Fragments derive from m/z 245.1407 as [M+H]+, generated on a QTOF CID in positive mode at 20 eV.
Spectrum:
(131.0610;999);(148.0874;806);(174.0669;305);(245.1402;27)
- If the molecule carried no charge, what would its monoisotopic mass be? 244.1324
- What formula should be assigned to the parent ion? C13H17N4O+
- Assign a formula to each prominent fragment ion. 174.0669 C9H8N3O+, 148.0874 C8H10N3+, 131.0610 C8H7N2+
- Note: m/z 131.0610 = C8H7N2+
- Which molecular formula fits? C13H16N4O
- IHD? 8
- What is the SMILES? C=C(C)CNC(=O)NCc1cn2ccccc2n1
